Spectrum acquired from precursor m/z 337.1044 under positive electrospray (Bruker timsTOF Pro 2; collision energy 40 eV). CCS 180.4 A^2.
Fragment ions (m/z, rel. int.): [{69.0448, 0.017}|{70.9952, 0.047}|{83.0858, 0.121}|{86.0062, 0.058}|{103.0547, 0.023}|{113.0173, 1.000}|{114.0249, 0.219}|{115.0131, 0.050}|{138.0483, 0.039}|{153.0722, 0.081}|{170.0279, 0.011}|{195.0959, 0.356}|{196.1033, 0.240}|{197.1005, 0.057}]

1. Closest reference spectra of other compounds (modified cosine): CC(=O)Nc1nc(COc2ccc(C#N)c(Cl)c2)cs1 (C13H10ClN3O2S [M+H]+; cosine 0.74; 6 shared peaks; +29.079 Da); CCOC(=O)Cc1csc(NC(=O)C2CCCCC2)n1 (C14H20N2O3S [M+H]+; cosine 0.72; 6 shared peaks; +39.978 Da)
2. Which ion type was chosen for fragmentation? [M+H]+
3. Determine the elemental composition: C16H20N2O2S2
4. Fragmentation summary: 196.1033 C10H16N2S+, 195.0959 C10H15N2S+, 114.0249 C4H6N2S+, 113.0173 C4H5N2S+, 86.0062 C3H4NS+, 83.0858 C6H11+
5. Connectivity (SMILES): c1ccc(S(=O)(=O)Cc2csc(NC3CCCCC3)n2)cc1
6. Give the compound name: 4-[(benzenesulfonyl)methyl]-N-cyclohexyl-1,3-thiazol-2-amine
